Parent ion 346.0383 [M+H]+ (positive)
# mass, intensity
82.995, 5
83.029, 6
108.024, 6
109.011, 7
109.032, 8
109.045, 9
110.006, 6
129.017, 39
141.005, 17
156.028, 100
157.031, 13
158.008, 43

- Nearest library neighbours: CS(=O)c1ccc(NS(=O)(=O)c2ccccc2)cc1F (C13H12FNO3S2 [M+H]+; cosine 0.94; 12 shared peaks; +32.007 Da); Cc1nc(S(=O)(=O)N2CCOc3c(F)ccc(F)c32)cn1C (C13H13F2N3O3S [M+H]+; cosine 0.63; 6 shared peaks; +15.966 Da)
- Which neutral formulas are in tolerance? C8H13ClFN5O5S (+0.1 ppm), C14H13F2NO3S2 (+1.5 ppm), C11H12ClN5O4S (+3.4 ppm), C9H14ClFN3O6P (+5.1 ppm); 109 CHNOPSFCl formulas within 10 ppm
- What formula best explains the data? C14H13F2NO3S2
- Fragmentation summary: 129.017 C6H6FS+; 109.045 C7H6F+; 109.011 C6H5S+; 108.024 C6H3FN+
- Which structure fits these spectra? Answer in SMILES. Cc1cc(S(=O)(=O)Nc2ccc(S(C)=O)c(F)c2)ccc1F
- Instrument: Bruker timsTOF Pro 2
- Energy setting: 60 eV
- CCS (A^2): 180.5
